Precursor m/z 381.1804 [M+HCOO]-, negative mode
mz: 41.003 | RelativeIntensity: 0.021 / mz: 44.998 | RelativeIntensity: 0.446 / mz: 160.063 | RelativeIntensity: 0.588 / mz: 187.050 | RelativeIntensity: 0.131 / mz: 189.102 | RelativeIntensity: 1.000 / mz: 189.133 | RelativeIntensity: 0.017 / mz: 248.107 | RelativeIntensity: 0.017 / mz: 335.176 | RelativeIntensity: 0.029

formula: C21H24N2O2
fragments: 189.102 C11H13N2O-; 187.050 C10H7N2O2-; 160.063 C9H8N2O-
rdbe: 11
smiles: CCN1C(=O)CCc2cc(NC(=O)CCCc3ccccc3)ccc21
instrument: Orbitrap ID-X
collision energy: 60% (normalized)
